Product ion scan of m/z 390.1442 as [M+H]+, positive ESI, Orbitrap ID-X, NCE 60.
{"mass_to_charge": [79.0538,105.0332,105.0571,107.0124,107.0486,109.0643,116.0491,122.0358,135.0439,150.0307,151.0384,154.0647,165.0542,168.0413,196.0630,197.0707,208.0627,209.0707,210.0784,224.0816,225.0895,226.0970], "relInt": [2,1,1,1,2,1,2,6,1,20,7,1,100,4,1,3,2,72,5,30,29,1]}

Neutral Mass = 389.1376
Fragments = 224.0816 C13H10N3O+, 209.0707 C13H9N2O+, 165.0542 C9H9O3+
Formula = C22H19N3O4
Rdbe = 15
Smiles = n1c(-c2ccc(CNC(=O)c3c(OC)cccc3OC)cc2)oc2cccnc12
